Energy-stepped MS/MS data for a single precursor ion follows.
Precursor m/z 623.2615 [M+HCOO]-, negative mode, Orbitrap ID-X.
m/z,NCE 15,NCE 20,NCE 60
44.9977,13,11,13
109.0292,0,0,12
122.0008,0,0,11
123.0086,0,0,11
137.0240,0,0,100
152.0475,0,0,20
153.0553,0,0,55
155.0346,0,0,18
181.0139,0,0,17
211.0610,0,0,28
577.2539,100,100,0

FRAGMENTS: 577.2539 C32H37N2O8-; 211.0610 C10H11O5-; 155.0346 C7H7O4-; 153.0553 C8H9O3-; 152.0475 C8H8O3-; 109.0292 C6H5O2-; 44.9977 CHO2-
FORMULA: C32H38N2O8
SMILES: COc1cc(C(=O)OC2CC3CN4CCc5c([nH]c6ccccc56)C4CC3C(C(=O)OC)C2OC)cc(OC)c1OC
NAME: Deserpidine
REPORTED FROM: Rauvolfia tetraphylla, Rauvolfia serpentina
